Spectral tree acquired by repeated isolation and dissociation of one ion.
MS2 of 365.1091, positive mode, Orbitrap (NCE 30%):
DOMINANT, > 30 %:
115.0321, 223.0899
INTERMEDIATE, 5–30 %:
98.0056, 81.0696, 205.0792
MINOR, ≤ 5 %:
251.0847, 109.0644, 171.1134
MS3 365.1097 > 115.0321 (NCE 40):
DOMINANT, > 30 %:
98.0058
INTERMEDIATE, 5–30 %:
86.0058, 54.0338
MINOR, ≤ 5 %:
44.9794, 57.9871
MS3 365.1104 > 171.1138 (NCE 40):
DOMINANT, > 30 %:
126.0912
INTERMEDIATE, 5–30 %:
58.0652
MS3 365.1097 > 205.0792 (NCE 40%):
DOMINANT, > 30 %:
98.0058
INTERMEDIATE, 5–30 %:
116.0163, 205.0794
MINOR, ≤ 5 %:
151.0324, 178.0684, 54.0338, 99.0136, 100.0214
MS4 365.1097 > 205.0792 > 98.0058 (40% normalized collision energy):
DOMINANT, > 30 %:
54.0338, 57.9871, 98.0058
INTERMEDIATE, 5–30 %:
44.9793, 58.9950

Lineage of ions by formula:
C16H21N4O2S2+ -(C12H14N2O2S)-> C4H7N2S+
C16H21N4O2S2+ -(C8H6N2S2)-> C8H15N2O2+
C16H21N4O2S2+ -(C5H8N2O2S)-> C11H13N2S+ -(C7H9N)-> C4H4NS+
ADDUCT	[M+H]+
FORMULA	C16H20N4O2S2
SMILES	c1cnc(CNC(=O)C2CCC(C(=O)NCc3nccs3)CC2)s1
